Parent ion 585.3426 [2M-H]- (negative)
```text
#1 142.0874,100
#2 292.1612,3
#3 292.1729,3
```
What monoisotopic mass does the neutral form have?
293.1739
Anyone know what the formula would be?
C15H23N3O3
Give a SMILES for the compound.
Cc1nn(C)c(C)c1CC(=O)N(CC(C)C(=O)O)C1CC1
Instrument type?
Bruker timsTOF Pro 2
Energy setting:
40 eV
Collision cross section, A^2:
234.5
